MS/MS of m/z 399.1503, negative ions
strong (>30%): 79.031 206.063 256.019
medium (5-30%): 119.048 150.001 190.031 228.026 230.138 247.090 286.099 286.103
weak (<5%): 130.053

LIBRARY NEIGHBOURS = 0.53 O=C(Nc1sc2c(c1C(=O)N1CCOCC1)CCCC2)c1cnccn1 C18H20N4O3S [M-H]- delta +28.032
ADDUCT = [M-H]-
NEUTRAL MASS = 400.1569
CANDIDATE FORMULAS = C20H21F5N2O (+0.4 ppm), C20H24N4O3S (+1.7 ppm), C18H26F2N4S2 (+2.2 ppm), C15H25ClN8OS (+3.8 ppm), C17H26ClFN6S (-9.1 ppm); 131 CHNOPSFCl formulas within 10 ppm
FORMULA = C20H24N4O3S
FRAGMENTS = 286.103 C15H16N3OS-, 256.019 C12H6N3O2S-, 228.026 C11H6N3OS-, 206.063 C11H12NOS-, 79.031 C4H3N2-
SMILES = CC1(C)CCc2c(sc(NC(=O)c3cnccn3)c2C(=O)N2CCOCC2)C1
INSTRUMENT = Bruker timsTOF Pro 2
COLLISION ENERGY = 60 eV
CCS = 198.0
